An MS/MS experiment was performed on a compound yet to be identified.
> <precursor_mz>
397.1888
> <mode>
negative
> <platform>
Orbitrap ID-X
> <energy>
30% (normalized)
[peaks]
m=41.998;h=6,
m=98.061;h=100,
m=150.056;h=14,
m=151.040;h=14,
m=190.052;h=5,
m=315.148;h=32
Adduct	[M-H]-
Neutral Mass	398.1954
Precursor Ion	C21H25N4O4-
Fragments	315.148 C16H19N4O3-; 190.052 C10H8NO3-; 150.056 C8H8NO2-; 98.061 C5H8NO-; 41.998 CNO-
Diagnostic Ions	41.998 = cyanate
Formula	C21H26N4O4
Rdbe	11
Groups	amide, methoxy, benzene ring, piperidine
Smiles	COc1cccc(C(=O)NCC(=O)N2CCCCC2c2nnc(C3CCC3)o2)c1
